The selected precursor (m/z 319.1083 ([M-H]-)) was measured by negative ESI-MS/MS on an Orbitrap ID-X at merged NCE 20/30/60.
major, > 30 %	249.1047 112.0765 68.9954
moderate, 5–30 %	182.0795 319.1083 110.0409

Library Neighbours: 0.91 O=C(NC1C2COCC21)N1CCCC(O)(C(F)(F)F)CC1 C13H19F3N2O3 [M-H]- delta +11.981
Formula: C14H16F4N2O2
Fragments: 249.1047 C13H14FN2O2-; 112.0765 C6H10NO-; 68.9954 CF3-
Smiles: O=C(Nc1cccc(F)c1)N1CCC(C(O)C(F)(F)F)CC1
